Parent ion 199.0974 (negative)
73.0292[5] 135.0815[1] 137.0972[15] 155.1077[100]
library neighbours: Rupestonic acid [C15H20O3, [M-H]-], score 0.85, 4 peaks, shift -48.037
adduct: [M-H]-
neutral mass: 200.1049
formula: C10H16O4
fragments: 155.1077 C9H15O2-; 137.0972 C9H13O-; 73.0292 C3H5O2-
neutral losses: CO2 (carbon dioxide) to 155.1077
smiles: C(C=CCC(C)C(=O)O)C(C)C(=O)O
name: (E)-2,7-dimethyloct-4-enedioic acid
instrument: Orbitrap ID-X
collision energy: 30% (normalized)
